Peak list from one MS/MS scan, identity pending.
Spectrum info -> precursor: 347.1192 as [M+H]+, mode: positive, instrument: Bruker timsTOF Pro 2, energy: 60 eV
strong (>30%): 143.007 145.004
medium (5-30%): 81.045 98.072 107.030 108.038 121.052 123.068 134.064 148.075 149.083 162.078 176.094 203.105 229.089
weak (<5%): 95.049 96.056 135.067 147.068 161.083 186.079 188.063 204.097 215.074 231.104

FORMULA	C16H16ClFN6
SMILES	Cc1cc(N)n(-c2cc(N(C)Cc3c(F)cccc3Cl)ncn2)n1
